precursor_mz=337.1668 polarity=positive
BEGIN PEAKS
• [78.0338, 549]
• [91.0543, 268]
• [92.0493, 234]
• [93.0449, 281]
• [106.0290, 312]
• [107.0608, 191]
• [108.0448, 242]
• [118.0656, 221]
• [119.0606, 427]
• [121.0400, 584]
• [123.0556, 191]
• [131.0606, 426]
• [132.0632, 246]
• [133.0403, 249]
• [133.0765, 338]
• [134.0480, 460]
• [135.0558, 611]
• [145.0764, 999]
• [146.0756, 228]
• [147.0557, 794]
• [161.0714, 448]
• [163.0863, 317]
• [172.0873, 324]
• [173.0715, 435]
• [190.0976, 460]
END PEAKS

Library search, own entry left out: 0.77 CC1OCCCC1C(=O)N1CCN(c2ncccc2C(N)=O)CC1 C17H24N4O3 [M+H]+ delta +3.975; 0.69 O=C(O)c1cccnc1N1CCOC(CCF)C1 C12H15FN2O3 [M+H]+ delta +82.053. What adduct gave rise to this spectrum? [M+H]+. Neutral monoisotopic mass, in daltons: 336.1586. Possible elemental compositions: C19H20N4O2 (+2.7 ppm), C19H28OS2 (+4.1 ppm), C14H26FN2O4P (-5.6 ppm), C16H26F2O3S (+7.3 ppm), C9H24N10S2 (-9.4 ppm); 43 CHNOPSFCl formulas within 10 ppm. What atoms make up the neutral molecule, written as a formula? C19H20N4O2. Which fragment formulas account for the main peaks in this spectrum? 147.0557 C8H7N2O+; 145.0764 C9H9N2+; 135.0558 C7H7N2O+. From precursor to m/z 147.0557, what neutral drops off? C11H14N2O. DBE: 12. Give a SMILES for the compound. c1cccc2c1N(C(=O)c1cccnc1N1CC(=O)NC(C)C1)CC2. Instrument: Bruker timsTOF Pro 2. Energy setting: 60 eV. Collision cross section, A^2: 180.2.
